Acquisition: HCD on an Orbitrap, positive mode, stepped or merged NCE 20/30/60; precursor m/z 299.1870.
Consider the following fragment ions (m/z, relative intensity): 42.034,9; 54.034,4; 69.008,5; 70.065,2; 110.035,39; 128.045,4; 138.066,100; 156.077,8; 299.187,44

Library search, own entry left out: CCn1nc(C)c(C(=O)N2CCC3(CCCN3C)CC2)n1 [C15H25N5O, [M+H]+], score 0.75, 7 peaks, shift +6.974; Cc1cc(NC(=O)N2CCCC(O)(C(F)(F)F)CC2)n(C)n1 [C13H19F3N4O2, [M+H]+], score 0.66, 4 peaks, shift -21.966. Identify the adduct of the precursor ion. [M+H]+. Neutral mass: 298.1794. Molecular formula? C17H22N4O. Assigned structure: CCn1nc(C)c(C(=O)N2CCCCCc3ccccc32)n1.
